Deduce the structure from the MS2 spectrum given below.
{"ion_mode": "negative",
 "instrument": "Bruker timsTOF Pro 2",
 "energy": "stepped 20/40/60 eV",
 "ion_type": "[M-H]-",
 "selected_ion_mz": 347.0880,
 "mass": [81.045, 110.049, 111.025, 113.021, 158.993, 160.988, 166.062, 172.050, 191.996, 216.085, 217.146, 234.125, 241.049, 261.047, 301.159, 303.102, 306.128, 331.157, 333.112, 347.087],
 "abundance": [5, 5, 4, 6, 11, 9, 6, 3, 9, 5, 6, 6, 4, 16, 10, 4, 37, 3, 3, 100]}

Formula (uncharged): C14H18F2N2O4S
Give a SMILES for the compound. O=C(O)CCCN1CCN(S(=O)(=O)c2cc(F)ccc2F)CC1
